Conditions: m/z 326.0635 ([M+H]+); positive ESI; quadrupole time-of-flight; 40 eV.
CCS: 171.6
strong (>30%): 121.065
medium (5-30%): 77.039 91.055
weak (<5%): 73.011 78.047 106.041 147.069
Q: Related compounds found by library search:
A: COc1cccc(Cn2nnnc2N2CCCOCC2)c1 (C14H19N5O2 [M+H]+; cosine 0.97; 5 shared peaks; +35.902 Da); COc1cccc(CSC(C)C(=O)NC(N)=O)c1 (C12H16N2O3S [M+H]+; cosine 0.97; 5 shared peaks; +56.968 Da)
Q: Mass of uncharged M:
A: 325.0555
Q: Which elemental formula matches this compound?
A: C13H15N3O3S2
Q: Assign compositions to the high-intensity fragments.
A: 121.065 C8H9O+, 91.055 C7H7+, 77.039 C6H5+
Q: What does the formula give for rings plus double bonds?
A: 8
Q: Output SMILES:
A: C=CCNc1nnc(S(=O)(=O)Cc2cccc(OC)c2)s1
Q: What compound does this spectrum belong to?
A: 5-[(3-methoxyphenyl)methanesulfonyl]-N-(prop-2-en-1-yl)-1,3,4-thiadiazol-2-amine
